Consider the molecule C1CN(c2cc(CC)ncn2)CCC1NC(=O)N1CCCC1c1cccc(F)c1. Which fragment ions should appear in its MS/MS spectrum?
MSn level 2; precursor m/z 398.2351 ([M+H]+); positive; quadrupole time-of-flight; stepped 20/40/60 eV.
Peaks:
136.0879 10
149.0778 6 C10H10F+
190.1348 14
218.1174 3 C11H14N4O+
233.1411 100 C12H17N4O+
398.2371 67 C22H29FN5O+
Ion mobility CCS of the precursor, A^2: 196.4
